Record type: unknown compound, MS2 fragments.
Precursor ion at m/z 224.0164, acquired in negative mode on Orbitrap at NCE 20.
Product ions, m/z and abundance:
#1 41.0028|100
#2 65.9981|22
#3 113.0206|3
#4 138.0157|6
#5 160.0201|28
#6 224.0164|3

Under [M-H]-, neutral M equals 224.0164 + 1.0073 = 225.0237 Da.
5 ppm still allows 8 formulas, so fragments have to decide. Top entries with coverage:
C10H5F2NO3 -0.3 ppm, 100%
C5H11N3O3S2 -2.3 ppm, 82%
C5H6ClF2N5O +3.5 ppm, 94%
C7H12ClNO3S +4.6 ppm, 94%
C13H4FNO2 +4.8 ppm, 94%
The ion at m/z 113.0206 discriminates the candidates: C10H5F2NO3 gives C6H3F2-, while C13H4FNO2 offers no subformula.
Top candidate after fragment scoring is C10H5F2NO3 at -0.3 ppm with RDBE 8.
Product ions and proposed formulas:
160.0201 C9H3FNO-, loss of CHFO2
65.9981 C3NO-, loss of C7H4F2O2
Fragments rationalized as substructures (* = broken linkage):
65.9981 *c1cc(*)on1
Answer: C10H5F2NO3, O=C(O)c1cc(-c2c(F)cccc2F)no1
